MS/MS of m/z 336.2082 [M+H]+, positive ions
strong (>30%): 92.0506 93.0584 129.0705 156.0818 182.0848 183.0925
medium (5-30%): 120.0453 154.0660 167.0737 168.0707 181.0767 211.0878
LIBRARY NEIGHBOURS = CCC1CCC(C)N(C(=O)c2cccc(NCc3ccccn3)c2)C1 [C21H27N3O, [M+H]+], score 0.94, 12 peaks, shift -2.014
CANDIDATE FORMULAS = C19H30NO2P (-1.5 ppm), C11H26FN9S (-2.0 ppm), C20H30ClNO (-2.0 ppm), C21H25N3O (+3.5 ppm), C14H22FN9 (+8.1 ppm); 17 CHNOPSFCl formulas within 10 ppm
FORMULA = C21H25N3O
SMILES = O=C(c1cccc(NCc2ccccn2)c1)N1CCC2CCCCC21
INSTRUMENT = Bruker timsTOF Pro 2
COLLISION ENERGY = 60 eV
